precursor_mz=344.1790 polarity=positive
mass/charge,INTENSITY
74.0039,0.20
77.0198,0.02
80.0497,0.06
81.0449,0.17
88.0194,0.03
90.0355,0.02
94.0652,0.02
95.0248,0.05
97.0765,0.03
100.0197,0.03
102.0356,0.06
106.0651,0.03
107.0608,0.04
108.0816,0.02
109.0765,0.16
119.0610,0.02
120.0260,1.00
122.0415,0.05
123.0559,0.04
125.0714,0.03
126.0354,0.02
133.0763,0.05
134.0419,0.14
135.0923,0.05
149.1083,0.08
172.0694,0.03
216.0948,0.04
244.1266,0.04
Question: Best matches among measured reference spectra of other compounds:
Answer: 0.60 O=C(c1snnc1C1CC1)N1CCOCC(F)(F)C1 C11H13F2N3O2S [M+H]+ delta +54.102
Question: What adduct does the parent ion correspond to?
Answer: [M+H]+
Question: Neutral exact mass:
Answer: 343.1707
Question: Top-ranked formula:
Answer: C16H23F2N3O3
Question: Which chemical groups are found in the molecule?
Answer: amide; pyrazole
Question: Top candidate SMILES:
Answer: C1(C(=O)N2CCOCC(F)(F)C2)CCCOC1c1cnn(CC)c1
Question: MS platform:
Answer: Bruker timsTOF Pro 2
Question: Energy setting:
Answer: 60 eV
Question: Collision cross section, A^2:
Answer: 172.0
